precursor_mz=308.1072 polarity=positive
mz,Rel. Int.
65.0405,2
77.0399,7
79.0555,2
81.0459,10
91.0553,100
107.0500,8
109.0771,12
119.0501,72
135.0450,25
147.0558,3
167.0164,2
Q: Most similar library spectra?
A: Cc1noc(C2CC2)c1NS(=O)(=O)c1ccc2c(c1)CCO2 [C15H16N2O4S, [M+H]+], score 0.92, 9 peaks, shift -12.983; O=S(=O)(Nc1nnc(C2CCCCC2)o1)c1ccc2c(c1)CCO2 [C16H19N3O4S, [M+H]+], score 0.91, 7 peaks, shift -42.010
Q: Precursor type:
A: [M+H]+
Q: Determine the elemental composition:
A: C14H17N3O3S
Q: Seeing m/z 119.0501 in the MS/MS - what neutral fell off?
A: C6H11N3O2S
Q: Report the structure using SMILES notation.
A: c1cc(S(=O)(=O)NCCCn2cccn2)cc2c1OCC2
Q: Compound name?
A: N-[3-(1H-pyrazol-1-yl)propyl]-2,3-dihydro-1-benzofuran-5-sulfonamide
Q: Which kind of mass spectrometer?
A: Bruker timsTOF Pro 2
Q: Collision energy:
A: 60 eV
Q: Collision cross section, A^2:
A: 169.1
